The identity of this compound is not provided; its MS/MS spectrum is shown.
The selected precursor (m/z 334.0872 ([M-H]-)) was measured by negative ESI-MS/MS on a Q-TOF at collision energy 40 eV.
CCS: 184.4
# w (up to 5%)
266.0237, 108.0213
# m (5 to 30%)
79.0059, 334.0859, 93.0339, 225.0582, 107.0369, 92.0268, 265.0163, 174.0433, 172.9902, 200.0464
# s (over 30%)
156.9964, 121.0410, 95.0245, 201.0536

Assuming [M-H]-, subtracting the adduct gives 334.0872 + 1.0073 = 335.0945 Da for the neutral.
There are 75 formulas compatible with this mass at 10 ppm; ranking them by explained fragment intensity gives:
C15H17N3O4S +1.5 ppm, 100%
C13H19F2N3OS2 +2.1 ppm, 98%
C13H11F2N7O2 +0.7 ppm, 97%
C14H15FN5O2P -0.8 ppm, 97%
C15H15ClFN5O -1.3 ppm, 97%
Equal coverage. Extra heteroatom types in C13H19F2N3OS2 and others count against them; C15H17N3O4S stands (+1.5 ppm, RDBE 9).
My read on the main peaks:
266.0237 C10H8N3O4S-, loss of C5H8
265.0163 C10H7N3O4S-, loss of C5H9
225.0582 C11H13O3S-, loss of C4H3N3O
156.9964 C6H5O3S-, loss of C9H11N3O
108.0213 C4H2N3O-, loss of C11H14O3S
95.0245 C4H3N2O-, loss of C11H13NO3S
93.0339 C6H5O-, loss of C9H11N3O3S
92.0268 C4H2N3-, loss of C11H14O4S
Fragment-to-structure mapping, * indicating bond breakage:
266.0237 *Oc1ccc(S(=O)(=O)Nc2ccc(O)nn2)cc1
265.0163 *Oc1ccc(S(=O)(=O)Nc2ccc(O)nn2)cc1
225.0582 *S(=O)(=O)c1ccc(OC2CCCC2)cc1
156.9964 *Oc1ccc(S(*)(=O)=O)cc1
This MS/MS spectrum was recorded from O=S(=O)(Nc1ccc(O)nn1)c1ccc(OC2CCCC2)cc1, which has the formula C15H17N3O4S.
